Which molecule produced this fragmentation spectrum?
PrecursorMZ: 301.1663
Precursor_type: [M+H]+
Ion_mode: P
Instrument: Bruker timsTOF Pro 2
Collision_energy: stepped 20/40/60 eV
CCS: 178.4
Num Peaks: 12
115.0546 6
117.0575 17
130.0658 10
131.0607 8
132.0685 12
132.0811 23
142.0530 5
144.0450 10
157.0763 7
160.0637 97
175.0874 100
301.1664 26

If [M+H]+ is correct, the neutral compound is 301.1663 - 1.0073 = 300.1590 Da.
How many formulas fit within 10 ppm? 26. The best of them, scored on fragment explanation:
C8H22ClFN8O +0.4 ppm, 45%
C16H20N4O2 +1.3 ppm, 100%
C11H21ClN8 +4.2 ppm, 88%
C9H17FN10O +6.5 ppm, 97%
C9H25N4O5P +9.2 ppm, 37%
Of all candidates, C16H20N4O2 explains the product ions best (+1.3 ppm, RDBE 9).
Fragment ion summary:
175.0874 C10H11N2O+, loss of C6H10N2O
160.0637 C9H8N2O+, loss of C7H13N2O
157.0763 C10H9N2+, loss of C6H12N2O2
144.0450 C9H6NO+, loss of C7H15N3O
132.0811 C9H10N+, loss of C7H11N3O2
132.0685 C8H8N2+, loss of C8H13N2O2
131.0607 C8H7N2+, loss of C8H14N2O2
130.0658 C9H8N+, loss of C7H13N3O2
117.0575 C8H7N+, loss of C8H14N3O2
Result: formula C16H20N4O2, SMILES CCCCc1noc(CNc2cccc3c2CCNC3=O)n1
